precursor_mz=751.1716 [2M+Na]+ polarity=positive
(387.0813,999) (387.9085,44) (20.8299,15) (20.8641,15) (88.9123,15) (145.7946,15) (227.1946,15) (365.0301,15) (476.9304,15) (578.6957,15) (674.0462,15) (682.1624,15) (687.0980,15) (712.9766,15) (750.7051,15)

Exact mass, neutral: 364.0915
Which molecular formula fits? C17H20N2O3S2
Instrument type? Bruker timsTOF Pro 2
Which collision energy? 60 eV
Collision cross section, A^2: 273.2
